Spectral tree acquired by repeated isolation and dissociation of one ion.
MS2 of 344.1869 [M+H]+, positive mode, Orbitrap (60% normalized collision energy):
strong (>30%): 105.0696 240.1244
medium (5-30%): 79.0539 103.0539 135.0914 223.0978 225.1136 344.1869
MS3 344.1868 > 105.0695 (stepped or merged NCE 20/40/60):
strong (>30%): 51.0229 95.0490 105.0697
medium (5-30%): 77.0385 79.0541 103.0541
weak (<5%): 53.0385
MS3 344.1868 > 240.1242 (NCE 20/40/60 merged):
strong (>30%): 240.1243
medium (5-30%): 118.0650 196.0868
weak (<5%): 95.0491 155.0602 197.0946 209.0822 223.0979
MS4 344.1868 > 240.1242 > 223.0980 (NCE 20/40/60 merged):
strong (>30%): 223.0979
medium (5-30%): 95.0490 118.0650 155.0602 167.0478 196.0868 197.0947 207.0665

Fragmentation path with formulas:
C21H22N5+ -(C13H13N5)-> C8H9+
C21H22N5+ -(C8H8)-> C13H14N5+ -(H3N)-> C13H11N4+
Formula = C21H21N5
Smiles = Cc1nnc(NCCc2ccccc2)c2nn(-c3ccccc3)c(C)c12
